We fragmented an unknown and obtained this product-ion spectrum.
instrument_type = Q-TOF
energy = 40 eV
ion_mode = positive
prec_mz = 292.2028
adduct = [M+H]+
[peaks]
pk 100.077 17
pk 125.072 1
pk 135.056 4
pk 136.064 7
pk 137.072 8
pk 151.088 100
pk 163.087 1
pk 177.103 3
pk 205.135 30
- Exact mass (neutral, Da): 291.1947
- Any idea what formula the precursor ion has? C16H26N3O2+
- What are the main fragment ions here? 205.135 C12H17N2O+, 151.088 C8H11N2O+, 137.072 C7H9N2O+, 136.064 C7H8N2O+, 100.077 C5H10NO+
- What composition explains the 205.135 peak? C12H17N2O+
- Mass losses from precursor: C4H9NO (morpholine) to 205.135
- What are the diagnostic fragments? 100.077 = methylene-morpholinium
- Formula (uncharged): C16H25N3O2
- Sum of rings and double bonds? 6
- Which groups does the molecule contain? methoxy, tertiary amine, aniline nitrogen, pyridine, piperidine, morpholine
- Connectivity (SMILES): COc1cccnc1N1CCCC(CN2CCOCC2)C1
- So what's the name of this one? 4-{[(3R)-1-(3-methoxypyridin-2-yl)piperidin-3-yl]methyl}morpholine
